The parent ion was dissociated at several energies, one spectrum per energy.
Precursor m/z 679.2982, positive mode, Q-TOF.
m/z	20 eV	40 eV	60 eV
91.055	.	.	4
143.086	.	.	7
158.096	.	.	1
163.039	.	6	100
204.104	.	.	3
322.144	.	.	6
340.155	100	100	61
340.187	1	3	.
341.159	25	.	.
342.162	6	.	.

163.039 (C9H7O3+) becomes the base peak at high energy, while 340.155 (C20H22NO4+) holds that role at low energy.
{"adduct": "[2M+H]+", "fragments": "340.155 C20H22NO4+; 163.039 C9H7O3+", "formula": "C20H21NO4", "smiles": "O=C(c1ccc2c(c1)OCCO2)N1CC(O)C(Cc2ccccc2)C1"}
